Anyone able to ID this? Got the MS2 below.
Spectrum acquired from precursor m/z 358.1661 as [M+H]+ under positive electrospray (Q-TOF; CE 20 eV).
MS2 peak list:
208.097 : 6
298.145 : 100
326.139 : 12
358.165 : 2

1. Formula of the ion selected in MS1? C20H24NO5+
2. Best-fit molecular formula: C20H23NO5
3. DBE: 10
4. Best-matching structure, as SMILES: COC(C(=O)N1CCC(Cc2occc2C(=O)O)CC1)c1ccccc1
